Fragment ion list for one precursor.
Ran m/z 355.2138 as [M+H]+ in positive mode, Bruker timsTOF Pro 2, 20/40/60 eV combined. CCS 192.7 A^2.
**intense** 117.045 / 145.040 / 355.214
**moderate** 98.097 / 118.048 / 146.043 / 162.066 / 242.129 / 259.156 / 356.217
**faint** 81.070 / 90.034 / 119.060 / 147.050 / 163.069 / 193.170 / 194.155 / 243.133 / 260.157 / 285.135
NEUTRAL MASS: 354.2056
PRECURSOR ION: C20H27N4O2+
FRAGMENTS: 162.066 C8H8N3O+, 145.040 C8H5N2O+, 117.045 C7H5N2+
FORMULA: C20H26N4O2
RDBE: 10
GROUPS: amide, pyridine
SMILES: CC1(CC(=O)NC2CCCCC2NC(=O)c2cnc3cc[nH]c3c2)CC1
